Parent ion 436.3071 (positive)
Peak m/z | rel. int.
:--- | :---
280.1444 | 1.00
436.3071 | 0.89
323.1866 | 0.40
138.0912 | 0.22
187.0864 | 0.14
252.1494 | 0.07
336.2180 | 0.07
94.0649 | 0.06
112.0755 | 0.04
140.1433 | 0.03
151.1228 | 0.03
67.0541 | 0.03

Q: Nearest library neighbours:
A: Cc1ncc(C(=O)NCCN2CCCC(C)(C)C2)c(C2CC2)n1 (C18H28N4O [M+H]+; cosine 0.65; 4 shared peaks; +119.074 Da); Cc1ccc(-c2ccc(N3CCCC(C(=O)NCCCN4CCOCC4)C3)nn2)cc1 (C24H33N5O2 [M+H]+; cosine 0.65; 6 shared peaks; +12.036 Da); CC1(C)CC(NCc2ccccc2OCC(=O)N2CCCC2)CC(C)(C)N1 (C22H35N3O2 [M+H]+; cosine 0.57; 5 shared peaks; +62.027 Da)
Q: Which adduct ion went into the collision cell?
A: [M+H]+
Q: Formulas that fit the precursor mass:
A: C26H37N5O (0.0 ppm), C25H41NO5 (+3.1 ppm), C23H43F2NO2S (+3.6 ppm), C24H42N3O2P (-3.8 ppm), C25H42ClN3O (-4.2 ppm); 14 CHNOPSFCl formulas within 5 ppm
Q: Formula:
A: C26H37N5O
Q: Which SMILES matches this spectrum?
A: Cc1ccc(-c2ccc(N3CCCC(C(=O)NCCN(C)C4CCCCC4)C3)nn2)cc1
Q: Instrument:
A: Orbitrap ID-X
Q: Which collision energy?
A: merged NCE 20/45/60
